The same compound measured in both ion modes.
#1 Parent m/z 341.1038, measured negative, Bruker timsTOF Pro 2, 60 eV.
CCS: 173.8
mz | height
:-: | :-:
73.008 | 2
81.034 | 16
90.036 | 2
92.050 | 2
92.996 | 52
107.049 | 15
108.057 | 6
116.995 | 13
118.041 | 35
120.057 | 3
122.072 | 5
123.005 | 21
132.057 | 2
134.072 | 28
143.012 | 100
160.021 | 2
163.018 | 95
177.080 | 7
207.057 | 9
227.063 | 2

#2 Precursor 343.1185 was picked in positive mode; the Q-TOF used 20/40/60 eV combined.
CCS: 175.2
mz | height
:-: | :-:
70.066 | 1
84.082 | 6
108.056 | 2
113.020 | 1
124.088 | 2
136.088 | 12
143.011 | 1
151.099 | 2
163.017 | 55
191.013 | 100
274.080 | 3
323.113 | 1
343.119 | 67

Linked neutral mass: 342.1111 from 341.1038 as [M-H]-, 342.1112 from 343.1185 as [M+H]+
Formula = C15H14F4N4O
Fragments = from the [M-H]- precursor, 143.012 C7H2F3-; 134.072 C7H8N3-; 123.005 C7HF2-; 118.041 C6H4N3-; 81.034 C5H5O-
Smiles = C(F)(F)(F)c1cc(C(=O)N2CCCCC2c2nc[nH]n2)ccc1F
